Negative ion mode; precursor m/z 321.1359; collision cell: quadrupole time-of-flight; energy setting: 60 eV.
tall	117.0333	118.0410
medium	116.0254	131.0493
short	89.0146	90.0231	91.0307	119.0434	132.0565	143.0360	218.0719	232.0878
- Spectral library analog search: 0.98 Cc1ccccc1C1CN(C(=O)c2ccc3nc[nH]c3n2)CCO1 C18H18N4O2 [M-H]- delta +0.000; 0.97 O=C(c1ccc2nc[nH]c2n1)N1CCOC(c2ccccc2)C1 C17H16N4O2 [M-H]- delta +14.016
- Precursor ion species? [M-H]-
- Top-ranked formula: C18H18N4O2
- Assign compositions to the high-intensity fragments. 143.0360 C7H3N4-, 131.0493 C9H7O-, 118.0410 C6H4N3-, 117.0333 C8H5O-, 116.0254 C6H2N3-
- Which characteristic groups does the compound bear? amide; benzene ring; pyridine; morpholine; imidazole
- Deduced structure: CC1(c2ccccc2)CN(C(=O)c2ccc3nc[nH]c3n2)CCO1
